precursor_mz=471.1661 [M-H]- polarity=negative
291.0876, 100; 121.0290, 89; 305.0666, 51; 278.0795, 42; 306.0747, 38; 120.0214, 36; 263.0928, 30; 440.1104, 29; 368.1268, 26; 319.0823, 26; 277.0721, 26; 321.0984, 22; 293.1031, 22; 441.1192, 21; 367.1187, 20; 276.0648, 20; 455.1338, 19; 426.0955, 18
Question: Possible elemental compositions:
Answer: C12H31Cl2FN8O6 (+1.3 ppm), C26H24N4O5 (-2.7 ppm), C16H33ClF3N2O6P (+3.6 ppm); 152 CHNOPSFCl formulas within 5 ppm
Question: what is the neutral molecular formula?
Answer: C26H24N4O5
Question: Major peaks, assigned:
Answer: 441.1192 C24H17N4O5-; 440.1104 C24H16N4O5-; 367.1187 C22H15N4O2-; 321.0984 C17H13N4O3-; 319.0823 C17H11N4O3-; 293.1031 C16H13N4O2-; 291.0876 C16H11N4O2-; 121.0290 C7H5O2-
Question: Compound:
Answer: Lotamilast
Question: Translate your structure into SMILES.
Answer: CNc1nc(-c2cccc(NC(=O)c3ccc(C(=O)OC)cc3)c2)c2cc(OC)c(OC)cc2n1
Question: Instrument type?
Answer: Orbitrap ID-X
Question: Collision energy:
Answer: NCE 60
